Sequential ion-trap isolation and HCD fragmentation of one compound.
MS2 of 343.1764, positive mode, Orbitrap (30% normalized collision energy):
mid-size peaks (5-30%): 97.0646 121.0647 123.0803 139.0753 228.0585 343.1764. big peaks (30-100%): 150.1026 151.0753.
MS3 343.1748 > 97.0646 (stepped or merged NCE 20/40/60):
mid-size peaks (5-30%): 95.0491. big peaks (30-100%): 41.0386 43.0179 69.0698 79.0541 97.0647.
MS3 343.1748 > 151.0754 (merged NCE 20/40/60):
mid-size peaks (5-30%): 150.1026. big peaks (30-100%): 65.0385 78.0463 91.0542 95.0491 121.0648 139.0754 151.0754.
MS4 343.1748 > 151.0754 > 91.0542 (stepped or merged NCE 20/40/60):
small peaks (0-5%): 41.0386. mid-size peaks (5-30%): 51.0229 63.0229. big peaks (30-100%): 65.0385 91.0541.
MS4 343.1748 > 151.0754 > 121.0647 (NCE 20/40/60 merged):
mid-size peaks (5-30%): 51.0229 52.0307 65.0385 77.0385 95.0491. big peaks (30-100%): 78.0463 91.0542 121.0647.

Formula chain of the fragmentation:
C18H23N4O3+ -(C12H14N4O2)-> C6H9O+
C18H23N4O3+ -(C9H12N4O)-> C9H11O2+ -(C2H4O2)-> C7H7+
C18H23N4O3+ -(C9H12N4O)-> C9H11O2+ -(CH2O)-> C8H9O+
Question: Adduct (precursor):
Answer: [M+H]+
Question: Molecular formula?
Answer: C18H22N4O3
Question: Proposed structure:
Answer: COc1ccc(OC)c(CNC(=O)c2ccnc(N3CCCC3)n2)c1
Question: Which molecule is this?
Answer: N-[(2,5-dimethoxyphenyl)methyl]-2-(pyrrolidin-1-yl)pyrimidine-4-carboxamide
